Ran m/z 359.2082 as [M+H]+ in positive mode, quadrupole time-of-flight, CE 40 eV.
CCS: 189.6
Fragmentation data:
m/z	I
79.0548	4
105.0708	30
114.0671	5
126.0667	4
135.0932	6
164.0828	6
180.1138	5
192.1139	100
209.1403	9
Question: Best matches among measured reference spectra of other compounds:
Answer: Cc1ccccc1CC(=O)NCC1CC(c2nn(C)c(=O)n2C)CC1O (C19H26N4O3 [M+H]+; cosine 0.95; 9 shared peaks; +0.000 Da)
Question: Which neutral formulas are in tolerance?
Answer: C19H26N4O3 (+1.2 ppm), C16H30ClF3N2O (+2.9 ppm), C17H31N2O4P (-3.4 ppm); 44 CHNOPSFCl formulas within 10 ppm
Question: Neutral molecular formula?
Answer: C19H26N4O3
Question: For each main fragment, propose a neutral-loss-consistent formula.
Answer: 209.1403 C10H17N4O+; 192.1139 C10H14N3O+; 180.1138 C9H14N3O+; 164.0828 C8H10N3O+; 126.0667 C5H8N3O+; 114.0671 C4H8N3O+; 105.0708 C8H9+; 79.0548 C6H7+
Question: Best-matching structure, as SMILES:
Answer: C(C(=O)NCC1CC(c2nn(C)c(=O)n2C)CC1O)c1cccc(C)c1
